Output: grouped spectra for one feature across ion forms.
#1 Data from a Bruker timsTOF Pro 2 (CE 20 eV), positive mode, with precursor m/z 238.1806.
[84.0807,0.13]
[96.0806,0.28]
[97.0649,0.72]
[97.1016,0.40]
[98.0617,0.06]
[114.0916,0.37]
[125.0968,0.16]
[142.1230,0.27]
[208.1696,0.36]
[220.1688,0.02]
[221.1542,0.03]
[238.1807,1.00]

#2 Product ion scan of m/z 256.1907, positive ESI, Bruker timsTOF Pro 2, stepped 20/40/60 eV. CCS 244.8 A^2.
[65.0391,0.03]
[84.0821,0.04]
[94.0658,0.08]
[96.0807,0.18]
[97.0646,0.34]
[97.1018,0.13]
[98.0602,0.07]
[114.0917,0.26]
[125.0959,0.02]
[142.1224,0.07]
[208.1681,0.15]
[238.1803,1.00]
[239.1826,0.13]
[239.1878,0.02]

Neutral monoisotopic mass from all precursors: 255.1839 from 238.1806 as [M+H-H2O]+, 255.1834 from 256.1907 as [M+H]+.
formula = C14H25NO3
fragments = from the [M+H]+ precursor, 238.1803 C14H24NO2+, 208.1681 C13H22NO+, 114.0917 C6H12NO+, 97.0646 C6H9O+, 96.0807 C6H10N+
smiles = O=C(CC1CCCCC1)NCC1(O)CCOCC1
